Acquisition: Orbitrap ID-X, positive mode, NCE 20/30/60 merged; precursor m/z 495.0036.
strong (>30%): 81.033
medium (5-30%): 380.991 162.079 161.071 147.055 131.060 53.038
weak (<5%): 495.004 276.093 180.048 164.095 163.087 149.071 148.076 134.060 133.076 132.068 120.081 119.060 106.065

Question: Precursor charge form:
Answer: [M+H]+
Question: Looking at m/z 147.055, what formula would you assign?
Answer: C8H7N2O+
Question: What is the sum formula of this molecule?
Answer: C20H19BrN2O4S2
Question: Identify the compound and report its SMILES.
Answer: COc1ccc(C=NNS(=O)(=O)c2ccc(Br)cc2)cc1CSCc1ccco1
